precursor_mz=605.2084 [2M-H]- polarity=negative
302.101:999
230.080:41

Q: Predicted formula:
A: C14H16F3NO3
Q: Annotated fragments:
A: 302.101 C14H15F3NO3-; 230.080 C11H11F3NO-
Q: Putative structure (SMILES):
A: c1cc(C(=O)N(CCC(=O)O)C(C)C)ccc1C(F)(F)F
Q: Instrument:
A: Bruker timsTOF Pro 2
Q: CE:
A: 20 eV
Q: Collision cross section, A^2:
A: 237.8
